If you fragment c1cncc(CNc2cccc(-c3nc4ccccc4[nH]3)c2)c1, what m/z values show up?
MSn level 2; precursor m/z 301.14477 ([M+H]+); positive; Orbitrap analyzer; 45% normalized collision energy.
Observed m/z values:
strong (>30%): 209.09498
medium (5-30%): 92.04945 93.05727 182.08401 301.14518
